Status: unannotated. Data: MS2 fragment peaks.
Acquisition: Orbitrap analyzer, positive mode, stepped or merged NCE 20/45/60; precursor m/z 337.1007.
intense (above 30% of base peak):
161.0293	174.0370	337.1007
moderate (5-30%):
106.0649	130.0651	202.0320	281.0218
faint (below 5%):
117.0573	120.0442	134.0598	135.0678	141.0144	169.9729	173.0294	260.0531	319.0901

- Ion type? [M+H]+
- The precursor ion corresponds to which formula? C19H17N2O2S+
- Annotated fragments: 202.0320 C11H8NOS+; 174.0370 C10H8NS+; 161.0293 C9H7NS+; 130.0651 C9H8N+; 106.0649 C7H8N+
- Neutral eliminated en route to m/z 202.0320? C8H9NO
- What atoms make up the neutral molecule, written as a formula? C19H16N2O2S
- Unsaturation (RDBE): 13
- Contained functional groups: amide, ketone, thioether, benzene ring, pyridine
- Give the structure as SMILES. CC(=O)Nc1ccc(C(=O)CSc2cccc3cccnc23)cc1
